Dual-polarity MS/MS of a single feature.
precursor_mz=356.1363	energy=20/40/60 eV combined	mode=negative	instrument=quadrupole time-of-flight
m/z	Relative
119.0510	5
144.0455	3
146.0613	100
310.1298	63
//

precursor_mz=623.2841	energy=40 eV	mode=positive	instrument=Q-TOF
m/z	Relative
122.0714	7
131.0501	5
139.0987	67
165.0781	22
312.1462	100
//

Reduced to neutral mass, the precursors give 311.1381 from 356.1363 as [M+HCOO]-, 311.1384 from 623.2841 as [2M+H]+.
{"formula": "C16H17N5O2", "fragments": "from the [2M+H]+ precursor, 312.1462 C16H18N5O2+; 165.0781 C7H9N4O+; 139.0987 C6H11N4+; 131.0501 C9H7O+; 122.0714 C6H8N3+", "smiles": "O=C(NCc1cc2ccccc2o1)NCc1nnc2n1CCC2"}
